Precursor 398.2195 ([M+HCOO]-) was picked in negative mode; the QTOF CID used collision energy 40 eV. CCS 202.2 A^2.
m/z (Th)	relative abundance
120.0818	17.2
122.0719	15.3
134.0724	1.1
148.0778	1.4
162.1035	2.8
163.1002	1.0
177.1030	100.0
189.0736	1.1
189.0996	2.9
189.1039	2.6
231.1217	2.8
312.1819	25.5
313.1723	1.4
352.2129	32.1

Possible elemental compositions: C20H27N5O (-0.7 ppm), C20H32FNOS (+6.9 ppm), C15H33FN3O3P (-8.7 ppm); 21 CHNOPSFCl formulas within 10 ppm. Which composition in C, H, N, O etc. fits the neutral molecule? C20H27N5O. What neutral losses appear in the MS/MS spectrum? CH2O2 (formic acid from the adduct) to 352.2129. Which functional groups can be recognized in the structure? amide; tertiary amine; benzene ring; piperidine. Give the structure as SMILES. Cc1cc(C)cc(NC(=O)CN2CCCC(c3nncn3C3CC3)C2)c1.
